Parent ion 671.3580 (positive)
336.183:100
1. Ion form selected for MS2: [2M+H]+
2. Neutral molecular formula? C19H21N5O
3. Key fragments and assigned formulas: 336.183 C19H22N5O+
4. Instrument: Bruker timsTOF Pro 2
5. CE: 20 eV
6. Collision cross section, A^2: 246.3
